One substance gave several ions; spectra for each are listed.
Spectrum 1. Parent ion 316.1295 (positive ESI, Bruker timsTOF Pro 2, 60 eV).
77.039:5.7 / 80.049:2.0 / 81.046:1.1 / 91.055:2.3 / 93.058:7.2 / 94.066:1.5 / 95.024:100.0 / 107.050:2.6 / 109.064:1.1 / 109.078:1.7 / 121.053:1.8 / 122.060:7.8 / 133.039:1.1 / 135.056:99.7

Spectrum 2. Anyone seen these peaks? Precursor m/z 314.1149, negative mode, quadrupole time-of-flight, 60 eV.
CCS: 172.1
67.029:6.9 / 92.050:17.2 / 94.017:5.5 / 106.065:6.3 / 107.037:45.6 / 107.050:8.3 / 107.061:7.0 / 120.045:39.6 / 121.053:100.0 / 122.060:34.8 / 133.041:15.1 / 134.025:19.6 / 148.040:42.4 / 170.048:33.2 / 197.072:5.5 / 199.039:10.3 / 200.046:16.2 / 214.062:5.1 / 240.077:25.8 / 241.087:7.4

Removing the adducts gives 315.1222 from 316.1295 as [M+H]+, 315.1222 from 314.1149 as [M-H]-.
formula	C16H17N3O4
fragments	from the [M-H]- precursor, 240.077 C13H10N3O2-; 148.040 C8H6NO2-; 122.060 C7H8NO-; 121.053 C7H7NO-; 120.045 C7H6NO-
smiles	Cc1cc(OCC(=O)O)ccc1NC(=O)c1cnn(C2CC2)c1
